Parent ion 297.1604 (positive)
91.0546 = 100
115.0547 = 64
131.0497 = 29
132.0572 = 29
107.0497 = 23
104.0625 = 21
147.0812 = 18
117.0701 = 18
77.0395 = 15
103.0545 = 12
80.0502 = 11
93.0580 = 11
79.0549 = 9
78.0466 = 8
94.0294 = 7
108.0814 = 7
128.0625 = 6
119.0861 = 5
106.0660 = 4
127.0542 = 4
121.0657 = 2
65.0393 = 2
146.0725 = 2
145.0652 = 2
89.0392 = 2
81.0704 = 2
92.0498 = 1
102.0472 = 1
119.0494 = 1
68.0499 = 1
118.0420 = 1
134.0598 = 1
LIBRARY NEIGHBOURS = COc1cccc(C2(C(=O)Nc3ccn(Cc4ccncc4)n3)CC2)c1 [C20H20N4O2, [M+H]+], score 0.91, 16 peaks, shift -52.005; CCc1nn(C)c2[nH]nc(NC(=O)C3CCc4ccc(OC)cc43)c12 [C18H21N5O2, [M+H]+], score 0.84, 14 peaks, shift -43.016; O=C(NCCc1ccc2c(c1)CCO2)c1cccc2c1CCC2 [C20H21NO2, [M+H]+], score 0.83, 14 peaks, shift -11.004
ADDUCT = [M+H]+
FORMULA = C18H20N2O2
FRAGMENTS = 147.0812 C10H11O+, 132.0572 C9H8O+, 131.0497 C9H7O+, 117.0701 C9H9+, 115.0547 C9H7+, 107.0497 C7H7O+, 104.0625 C8H8+, 91.0546 C7H7+
GROUPS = amide, methoxy, benzene ring
SMILES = COc1cccc2c1CCC2NC(=O)c1cccn1C1CC1
INSTRUMENT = Bruker timsTOF Pro 2
COLLISION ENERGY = 60 eV
CCS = 171.9
